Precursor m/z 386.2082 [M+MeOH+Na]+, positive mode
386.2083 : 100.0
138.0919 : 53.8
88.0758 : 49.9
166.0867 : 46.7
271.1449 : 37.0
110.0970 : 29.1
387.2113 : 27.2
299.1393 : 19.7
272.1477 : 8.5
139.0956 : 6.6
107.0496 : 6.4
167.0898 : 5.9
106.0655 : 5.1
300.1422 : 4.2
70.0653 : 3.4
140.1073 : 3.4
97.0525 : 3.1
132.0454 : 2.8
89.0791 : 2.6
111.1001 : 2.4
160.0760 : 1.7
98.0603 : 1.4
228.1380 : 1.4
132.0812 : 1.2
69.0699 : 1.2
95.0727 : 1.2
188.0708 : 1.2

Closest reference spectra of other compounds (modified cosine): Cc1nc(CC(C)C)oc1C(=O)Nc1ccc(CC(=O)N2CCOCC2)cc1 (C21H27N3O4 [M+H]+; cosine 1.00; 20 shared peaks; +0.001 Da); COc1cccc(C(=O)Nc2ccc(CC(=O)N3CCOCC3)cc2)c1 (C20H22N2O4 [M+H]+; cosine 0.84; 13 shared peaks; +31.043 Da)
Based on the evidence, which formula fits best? C15H29N3O3S
Exercise: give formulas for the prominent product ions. 138.0919 C8H12NO+; 110.0970 C7H12N+; 107.0496 C7H7O+; 106.0655 C7H8N+; 70.0653 C4H8N+
Precursor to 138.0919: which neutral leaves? C8H21N2NaO3S
Notes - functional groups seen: sulfonamide; urea
Annotated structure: CCS(=O)(=O)N1CC(CNC(=O)N2CCCC(C)(C)CC2)C1
MS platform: Bruker timsTOF Pro 2
Which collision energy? stepped 20/40/60 eV
CCS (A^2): 204.5
